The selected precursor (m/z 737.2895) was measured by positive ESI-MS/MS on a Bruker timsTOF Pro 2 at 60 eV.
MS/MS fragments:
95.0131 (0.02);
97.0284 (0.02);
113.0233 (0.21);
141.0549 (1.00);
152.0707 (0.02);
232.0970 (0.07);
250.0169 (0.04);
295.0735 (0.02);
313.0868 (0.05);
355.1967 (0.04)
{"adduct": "[2M+H]+", "neutral_mass": "368.1406", "formula": "C17H24N2O5S", "fragments": "250.0169 C11H8NO4S+, 232.0970 C13H14NO3+, 141.0549 C7H9O3+, 113.0233 C5H5O3+", "smiles": "CCOC(=O)C1(C(=O)Nc2cccc(S(=O)(=O)NC(C)(C)C)c2)CC1", "name": "ethyl 1-{[3-(tert-butylsulfamoyl)phenyl]carbamoyl}cyclopropane-1-carboxylate"}
